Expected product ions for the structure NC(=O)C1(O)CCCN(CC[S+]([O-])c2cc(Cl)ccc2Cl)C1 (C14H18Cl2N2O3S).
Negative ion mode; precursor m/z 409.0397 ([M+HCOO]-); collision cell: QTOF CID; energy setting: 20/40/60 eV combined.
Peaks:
- LARGE (30-100%): 143.082 [C6H11N2O2-], 199.054 [C8H11N2O2S-]
- MEDIUM (5-30%): 166.019, 192.928 [C6H3Cl2OS-]
